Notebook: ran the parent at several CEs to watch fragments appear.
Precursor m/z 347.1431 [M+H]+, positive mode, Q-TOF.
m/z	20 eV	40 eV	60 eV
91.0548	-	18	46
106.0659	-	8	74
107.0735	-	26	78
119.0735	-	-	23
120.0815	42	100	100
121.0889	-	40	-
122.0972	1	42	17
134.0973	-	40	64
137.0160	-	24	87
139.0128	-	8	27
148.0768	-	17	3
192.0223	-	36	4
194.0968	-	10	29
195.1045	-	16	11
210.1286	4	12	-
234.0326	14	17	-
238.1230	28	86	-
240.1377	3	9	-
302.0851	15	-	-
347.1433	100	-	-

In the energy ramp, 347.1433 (C18H23N2O3S+) starts as the base peak and 120.0815 (C8H10N+) ends as it.
Annotate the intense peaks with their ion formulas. 302.0851 C16H16NO3S+; 238.1230 C16H16NO+; 210.1286 C15H16N+; 194.0968 C14H12N+; 148.0768 C9H10NO+; 134.0973 C9H12N+; 122.0972 C8H12N+; 121.0889 C8H11N+. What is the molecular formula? C18H22N2O3S. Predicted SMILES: CCNS(=O)(=O)c1ccc(CC(=O)N(C)c2ccc(C)cc2)cc1.
